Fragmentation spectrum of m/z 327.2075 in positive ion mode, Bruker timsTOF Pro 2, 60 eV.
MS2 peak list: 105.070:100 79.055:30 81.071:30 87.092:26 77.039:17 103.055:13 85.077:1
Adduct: [M+H]+
Formula: C20H26N2O2
Groups: amide, benzene ring, piperazine
Smiles: C(=O)(C1CC=CCC1)N1CCN(C(=O)Cc2ccccc2C)CC1
